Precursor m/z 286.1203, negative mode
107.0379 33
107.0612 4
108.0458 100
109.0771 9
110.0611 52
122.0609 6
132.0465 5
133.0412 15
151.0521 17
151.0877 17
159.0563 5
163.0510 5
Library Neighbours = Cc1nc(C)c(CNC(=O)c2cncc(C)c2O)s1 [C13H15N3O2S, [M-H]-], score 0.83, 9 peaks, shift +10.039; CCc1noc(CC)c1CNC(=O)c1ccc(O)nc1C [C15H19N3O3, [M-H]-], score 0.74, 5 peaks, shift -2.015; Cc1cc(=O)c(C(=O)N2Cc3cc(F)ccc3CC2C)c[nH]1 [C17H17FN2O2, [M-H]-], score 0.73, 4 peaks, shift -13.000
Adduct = [M-H]-
Neutral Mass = 287.1270
Formula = C15H17N3O3
Smiles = c1(C(=O)N2CCCC2c2cc(C)no2)cncc(C)c1O
Instrument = Bruker timsTOF Pro 2
Collision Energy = 40 eV
Ccs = 168.9
